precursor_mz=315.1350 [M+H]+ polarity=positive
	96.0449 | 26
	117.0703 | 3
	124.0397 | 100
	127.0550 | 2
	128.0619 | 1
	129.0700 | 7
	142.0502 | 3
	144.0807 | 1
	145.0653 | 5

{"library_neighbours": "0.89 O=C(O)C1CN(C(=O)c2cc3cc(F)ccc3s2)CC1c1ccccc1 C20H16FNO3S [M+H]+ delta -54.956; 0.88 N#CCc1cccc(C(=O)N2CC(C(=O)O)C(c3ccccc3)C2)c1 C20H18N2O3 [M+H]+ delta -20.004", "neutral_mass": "314.1267", "candidate_formulas": "C13H25F2O2PS (-1.2 ppm), C8H20FN6O4P (+3.0 ppm), C17H18N2O4 (+3.4 ppm), C8H23N6O3PS (-4.1 ppm), C13H22F3O3P (+5.9 ppm); 49 CHNOPSFCl formulas within 10 ppm", "formula": "C17H18N2O4", "groups": "carboxylic acid; amide; benzene ring; pyrrolidine", "smiles": "CCc1nc(C(=O)N2CC(C(=O)O)C(c3ccccc3)C2)co1", "instrument": "Bruker timsTOF Pro 2", "collision_energy": "40 eV"}
